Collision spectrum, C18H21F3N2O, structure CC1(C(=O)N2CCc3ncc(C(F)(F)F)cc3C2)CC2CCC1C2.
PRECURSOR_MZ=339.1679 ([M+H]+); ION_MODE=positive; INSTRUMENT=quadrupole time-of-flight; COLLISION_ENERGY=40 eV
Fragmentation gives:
strong (>30%): 109.1020 [C8H13+]
medium (5-30%): 339.1684 [C18H22F3N2O+] 67.0547 [C5H7+] 174.0529 [C8H7F3N+]
weak (<5%): 186.0535 [C9H7F3N+] 203.0789 [C9H10F3N2+] 310.1417 [C17H19F3NO+] 81.0704 [C6H9+]
Ion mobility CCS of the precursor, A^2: 179.3
